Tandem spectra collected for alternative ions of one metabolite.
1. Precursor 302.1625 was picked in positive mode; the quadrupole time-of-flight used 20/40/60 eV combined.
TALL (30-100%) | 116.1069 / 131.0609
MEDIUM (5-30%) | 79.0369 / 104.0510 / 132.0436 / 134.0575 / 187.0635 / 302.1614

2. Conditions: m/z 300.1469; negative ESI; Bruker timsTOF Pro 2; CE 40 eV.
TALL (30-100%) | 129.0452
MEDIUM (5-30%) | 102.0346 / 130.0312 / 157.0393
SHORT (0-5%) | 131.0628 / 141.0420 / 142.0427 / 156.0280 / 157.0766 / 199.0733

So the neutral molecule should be 301.1552 from 302.1625 as [M+H]+; 301.1542 from 300.1469 as [M-H]-.
Q: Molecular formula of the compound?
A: C15H19N5O2
Q: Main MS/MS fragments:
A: from the [M+H]+ precursor, 187.0635 C9H7N4O+, 132.0436 C8H6NO+, 116.1069 C6H14NO+, 104.0510 C7H6N+
Q: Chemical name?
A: 1-(5-methyl-1,4-oxazepan-4-yl)-2-[4-(1H-1,2,3,4-tetrazol-1-yl)phenyl]ethan-1-one
Q: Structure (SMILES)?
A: C1CC(C)N(C(=O)Cc2ccc(-n3cnnn3)cc2)CCO1
